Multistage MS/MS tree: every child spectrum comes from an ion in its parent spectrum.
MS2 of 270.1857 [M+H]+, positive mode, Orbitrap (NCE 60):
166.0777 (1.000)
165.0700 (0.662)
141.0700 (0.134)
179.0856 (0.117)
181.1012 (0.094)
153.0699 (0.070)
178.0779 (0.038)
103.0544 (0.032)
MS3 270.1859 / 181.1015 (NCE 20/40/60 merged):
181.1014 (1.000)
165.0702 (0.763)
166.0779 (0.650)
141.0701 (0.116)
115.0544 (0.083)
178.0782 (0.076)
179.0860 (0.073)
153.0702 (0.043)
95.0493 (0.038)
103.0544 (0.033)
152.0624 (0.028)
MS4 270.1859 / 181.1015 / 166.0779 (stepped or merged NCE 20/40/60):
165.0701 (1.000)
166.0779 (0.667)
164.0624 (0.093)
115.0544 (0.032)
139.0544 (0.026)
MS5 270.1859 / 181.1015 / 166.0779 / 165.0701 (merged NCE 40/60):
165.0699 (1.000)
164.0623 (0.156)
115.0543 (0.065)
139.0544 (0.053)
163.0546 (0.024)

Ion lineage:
C18H24NO+, minus C4H11NO gives C14H13+, minus CH3 gives C13H10+, minus H gives C13H9+
Q: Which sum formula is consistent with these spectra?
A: C18H23NO
Q: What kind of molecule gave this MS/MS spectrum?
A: Diphenylmethanes
Q: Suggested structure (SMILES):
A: Cc1ccccc1C(OCCN(C)C)c1ccccc1
Q: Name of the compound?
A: Lopac-O-3752
